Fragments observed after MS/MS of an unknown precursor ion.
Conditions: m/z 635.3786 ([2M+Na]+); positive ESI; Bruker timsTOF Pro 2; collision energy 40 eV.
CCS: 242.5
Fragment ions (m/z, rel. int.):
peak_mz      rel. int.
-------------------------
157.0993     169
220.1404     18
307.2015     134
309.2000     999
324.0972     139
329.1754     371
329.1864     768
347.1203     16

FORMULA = C17H26N2O3
GROUPS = urea; benzene ring; morpholine
SMILES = CC(C)(C)c1cccc(OCCNC(=O)N2CCOCC2)c1
NAME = N-[2-(3-tert-butylphenoxy)ethyl]morpholine-4-carboxamide
